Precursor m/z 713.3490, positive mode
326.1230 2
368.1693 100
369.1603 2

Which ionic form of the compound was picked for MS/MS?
[2M+Na]+
What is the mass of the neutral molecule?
345.1801
Anyone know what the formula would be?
C17H23N5O3
Annotate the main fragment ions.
368.1693 C17H23N5NaO3+
Structure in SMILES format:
COC1CC(c2nc(C)n[nH]2)N(C(=O)c2ccnc(OC(C)C)c2)C1
Instrument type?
Bruker timsTOF Pro 2
CE:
stepped 20/40/60 eV
Collision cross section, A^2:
269.8
